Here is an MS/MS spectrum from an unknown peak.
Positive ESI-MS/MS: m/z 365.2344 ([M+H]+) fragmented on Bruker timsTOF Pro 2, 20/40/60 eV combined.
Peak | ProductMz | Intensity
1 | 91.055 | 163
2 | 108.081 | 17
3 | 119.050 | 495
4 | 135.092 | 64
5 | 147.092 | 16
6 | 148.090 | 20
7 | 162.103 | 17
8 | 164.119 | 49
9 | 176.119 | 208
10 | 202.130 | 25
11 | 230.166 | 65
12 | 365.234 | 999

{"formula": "C22H28N4O", "smiles": "Cc1nc2c(c(N3CCC(NC(=O)c4ccccc4C)CC3)n1)CCCC2"}
